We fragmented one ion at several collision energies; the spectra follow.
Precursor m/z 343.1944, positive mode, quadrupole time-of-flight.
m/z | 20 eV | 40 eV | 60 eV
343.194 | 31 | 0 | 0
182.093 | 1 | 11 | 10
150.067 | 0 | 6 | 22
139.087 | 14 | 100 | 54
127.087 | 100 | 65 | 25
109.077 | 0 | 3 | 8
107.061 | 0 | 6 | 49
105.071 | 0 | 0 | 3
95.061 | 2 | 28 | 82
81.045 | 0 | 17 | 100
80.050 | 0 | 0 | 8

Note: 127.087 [C6H11N2O+] is the top peak at low CE, replaced by 81.045 [C4H5N2+] once the energy is high.
adduct: [M+H]+
fragments: 182.093 C8H12N3O2+, 127.087 C6H11N2O+, 107.061 C6H7N2+, 95.061 C5H7N2+, 81.045 C4H5N2+
formula: C16H24F2N4O2
smiles: COCCn1cc(CNC(=O)NC2CCC3(CC2)CC3(F)F)cn1
